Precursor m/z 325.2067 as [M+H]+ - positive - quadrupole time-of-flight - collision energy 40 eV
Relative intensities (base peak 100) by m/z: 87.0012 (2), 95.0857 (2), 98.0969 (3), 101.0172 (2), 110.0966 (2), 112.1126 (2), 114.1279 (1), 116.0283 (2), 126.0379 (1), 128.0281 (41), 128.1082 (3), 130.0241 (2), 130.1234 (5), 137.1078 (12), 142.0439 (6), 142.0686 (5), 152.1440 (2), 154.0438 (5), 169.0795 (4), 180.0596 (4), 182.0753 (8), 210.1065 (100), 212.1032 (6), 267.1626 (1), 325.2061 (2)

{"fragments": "210.1065 C10H16N3S+; 137.1078 C8H13N2+; 128.0281 C4H6N3S+", "formula": "C16H28N4OS", "groups": "tertiary amine; piperidine; morpholine", "smiles": "Cc1nsc(N2CCC(CCN3CC(C)OC(C)C3)CC2)n1"}
